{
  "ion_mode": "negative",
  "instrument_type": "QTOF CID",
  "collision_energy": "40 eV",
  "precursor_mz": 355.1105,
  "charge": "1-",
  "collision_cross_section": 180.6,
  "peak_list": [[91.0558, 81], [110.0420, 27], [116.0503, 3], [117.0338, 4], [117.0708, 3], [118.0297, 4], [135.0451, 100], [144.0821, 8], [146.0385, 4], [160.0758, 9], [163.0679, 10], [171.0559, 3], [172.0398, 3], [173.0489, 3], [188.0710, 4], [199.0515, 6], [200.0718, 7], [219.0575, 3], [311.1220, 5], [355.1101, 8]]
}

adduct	[M-H]-
formula	C19H17FN2O4
fragments	163.0679 C9H8FN2-, 144.0821 C10H10N-, 135.0451 C8H7O2-, 110.0420 C6H5FN-, 91.0558 C7H7-
smiles	O=C(Cc1cccc(C(=O)O)c1)NC1CCN(c2ccccc2F)C1=O
